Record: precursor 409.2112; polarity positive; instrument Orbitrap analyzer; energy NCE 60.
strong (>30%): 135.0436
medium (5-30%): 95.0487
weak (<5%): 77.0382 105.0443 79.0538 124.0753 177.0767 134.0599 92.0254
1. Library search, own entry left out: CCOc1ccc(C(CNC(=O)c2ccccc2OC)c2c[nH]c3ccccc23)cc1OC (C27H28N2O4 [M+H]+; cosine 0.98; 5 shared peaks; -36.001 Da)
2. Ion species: [M+H]+
3. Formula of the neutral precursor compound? C24H28N2O4
4. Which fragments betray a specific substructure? 135.0436 = methylenedioxybenzyl or methoxybenzoyl, 77.0382 = phenyl
5. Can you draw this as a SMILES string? COc1ccccc1C(=O)N1CCC(COc2ccccc2C(=O)NC2CC2)CC1
